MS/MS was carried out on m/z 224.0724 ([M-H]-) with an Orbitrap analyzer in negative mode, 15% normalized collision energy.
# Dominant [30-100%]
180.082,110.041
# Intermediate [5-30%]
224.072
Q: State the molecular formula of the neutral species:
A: C11H12FNO3
Q: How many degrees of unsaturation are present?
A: 6
Q: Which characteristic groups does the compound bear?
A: carboxylic acid; amide; benzene ring; aryl fluoride
Q: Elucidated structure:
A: N(C(=O)C(C)C)c1cccc(F)c1C(=O)O
